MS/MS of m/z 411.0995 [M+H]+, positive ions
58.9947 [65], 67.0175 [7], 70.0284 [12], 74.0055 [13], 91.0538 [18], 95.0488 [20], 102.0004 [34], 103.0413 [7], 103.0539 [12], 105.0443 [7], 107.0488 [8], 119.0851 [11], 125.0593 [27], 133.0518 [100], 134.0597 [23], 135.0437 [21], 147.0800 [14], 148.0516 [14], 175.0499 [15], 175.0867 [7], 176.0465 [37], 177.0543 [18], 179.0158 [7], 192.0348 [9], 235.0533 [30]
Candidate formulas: C11H24FN2O9PS (-0.5 ppm), C12H26O11S2 (+1.4 ppm), C16H24ClF5S2 (-1.4 ppm), C21H18N2O5S (-3.5 ppm), C13H20ClFN6O4S (-4.2 ppm); 128 CHNOPSFCl formulas within 5 ppm. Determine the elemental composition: C21H18N2O5S. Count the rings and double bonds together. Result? 14. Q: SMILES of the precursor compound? COc1cccc(-c2nnc(SCCOc3ccc4c(C)cc(=O)oc4c3)o2)c1. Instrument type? Orbitrap ID-X. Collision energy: NCE 60%.
